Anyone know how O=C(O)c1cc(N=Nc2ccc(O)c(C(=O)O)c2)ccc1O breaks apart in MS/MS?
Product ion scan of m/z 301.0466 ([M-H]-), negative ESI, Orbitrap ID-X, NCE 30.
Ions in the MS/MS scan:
(106.0292,20) = C6H4NO-
(155.0491,21)
(173.0598,34)
(183.0440,21)
(211.0500,357) = C12H7N2O2-
(213.0658,160) = C12H9N2O2-
(239.0450,41) = C13H7N2O3-
(255.0399,211) = C13H7N2O4-
(283.0348,999) = C14H7N2O5-
(301.0455,45) = C14H9N2O6-
